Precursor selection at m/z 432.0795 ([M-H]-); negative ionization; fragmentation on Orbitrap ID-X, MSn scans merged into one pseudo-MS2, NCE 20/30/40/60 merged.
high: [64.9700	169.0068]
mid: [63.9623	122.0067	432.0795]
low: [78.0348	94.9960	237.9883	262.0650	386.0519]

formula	C18H19N5O4S2
smiles	Cc1sc(-c2nnc(C(=O)N3CCCC3)o2)cc1S(=O)(=O)NCc1cccnc1
name	2-METHYL-N-[(PYRIDIN-3-YL)METHYL]-5-[5-(PYRROLIDINE-1-CARBONYL)-1,3,4-OXADIAZOL-2-YL]THIOPHENE-3-SULFONAMIDE
